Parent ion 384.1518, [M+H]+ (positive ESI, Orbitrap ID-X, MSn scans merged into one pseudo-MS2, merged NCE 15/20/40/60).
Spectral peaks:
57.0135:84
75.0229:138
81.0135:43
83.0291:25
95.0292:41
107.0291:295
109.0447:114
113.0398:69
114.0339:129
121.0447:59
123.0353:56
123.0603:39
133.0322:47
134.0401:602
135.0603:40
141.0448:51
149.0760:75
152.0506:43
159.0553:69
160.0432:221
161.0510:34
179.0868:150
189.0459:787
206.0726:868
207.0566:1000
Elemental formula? C21H19F2N3O2
Deduced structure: O=C(NC1(c2ccc(F)cc2)CCOCC1)c1ccn(-c2ccccc2F)n1
